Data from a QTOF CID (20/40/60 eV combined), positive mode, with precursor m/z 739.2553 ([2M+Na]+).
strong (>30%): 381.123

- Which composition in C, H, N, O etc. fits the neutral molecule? C19H19FN2O4
